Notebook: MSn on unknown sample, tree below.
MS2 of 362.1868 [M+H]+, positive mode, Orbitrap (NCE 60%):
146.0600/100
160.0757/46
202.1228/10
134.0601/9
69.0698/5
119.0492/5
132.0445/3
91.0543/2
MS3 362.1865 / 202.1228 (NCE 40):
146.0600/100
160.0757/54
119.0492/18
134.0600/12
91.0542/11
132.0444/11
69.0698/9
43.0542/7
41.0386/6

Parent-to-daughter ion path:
C22H24N3O2+, minus C9H8N2O gives C13H16NO+
FORMULA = C22H23N3O2
CLASS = Organic acids and derivatives / Carboxylic acids and derivatives
SMILES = c1ccc2c(c1)CN(C(CC(C)C)C(=O)Nc1ccc3[nH]ccc3c1)C2=O
